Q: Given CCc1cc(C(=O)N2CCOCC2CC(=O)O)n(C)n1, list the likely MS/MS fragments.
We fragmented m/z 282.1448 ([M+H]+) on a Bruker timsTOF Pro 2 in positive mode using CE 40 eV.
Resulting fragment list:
#MZ	height	annotation
86.0602	5.6	C4H8NO+
111.0921	2.4	C6H11N2+
130.0502	10.3	C5H8NO3+
137.0716	100.0	C7H9N2O+
Collision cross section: 163.3
